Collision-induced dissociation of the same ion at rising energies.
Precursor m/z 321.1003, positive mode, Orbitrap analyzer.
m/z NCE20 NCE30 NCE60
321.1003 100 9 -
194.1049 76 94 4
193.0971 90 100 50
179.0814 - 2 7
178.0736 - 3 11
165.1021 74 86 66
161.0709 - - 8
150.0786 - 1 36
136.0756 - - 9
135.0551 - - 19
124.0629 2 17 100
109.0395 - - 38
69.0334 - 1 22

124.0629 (C6H8N2O+) becomes the base peak at high energy, while 321.1003 (C16H18ClN2O3+) holds that role at low energy.
{"adduct": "[M+H]+", "fragments": "194.1049 C10H14N2O2+; 193.0971 C10H13N2O2+; 178.0736 C9H10N2O2+; 165.1021 C9H13N2O+; 150.0786 C8H10N2O+; 135.0551 C7H7N2O+; 124.0629 C6H8N2O+; 109.0395 C5H5N2O+", "formula": "C16H17ClN2O3", "smiles": "COc1ccc(NC(=O)C(C)(C)Oc2ccc(Cl)cc2)cn1"}
